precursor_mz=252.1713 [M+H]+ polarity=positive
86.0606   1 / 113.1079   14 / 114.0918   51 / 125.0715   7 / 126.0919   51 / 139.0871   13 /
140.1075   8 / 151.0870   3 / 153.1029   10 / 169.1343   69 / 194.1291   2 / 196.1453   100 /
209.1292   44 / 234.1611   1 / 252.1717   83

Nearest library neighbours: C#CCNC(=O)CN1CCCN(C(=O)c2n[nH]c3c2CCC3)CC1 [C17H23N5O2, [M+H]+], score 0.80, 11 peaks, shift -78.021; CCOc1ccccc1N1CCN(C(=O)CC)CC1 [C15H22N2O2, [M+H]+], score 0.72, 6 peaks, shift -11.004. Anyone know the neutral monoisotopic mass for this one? 251.1634. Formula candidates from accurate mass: C10H22FN3O3 (-2.0 ppm), C13H21N3O2 (+2.6 ppm), C11H26NO3P (-4.0 ppm), C12H26ClNO2 (-4.7 ppm), C8H22ClN7 (+6.0 ppm). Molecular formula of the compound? C13H21N3O2. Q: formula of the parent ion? C13H22N3O2+. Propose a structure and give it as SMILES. CCC(=O)N1CCCN(Cc2cc(C)on2)CC1. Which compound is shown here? 1-{4-[(5-methyl-1,2-oxazol-3-yl)methyl]-1,4-diazepan-1-yl}propan-1-one. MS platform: Bruker timsTOF Pro 2. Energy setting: 20 eV. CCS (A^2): 156.4.
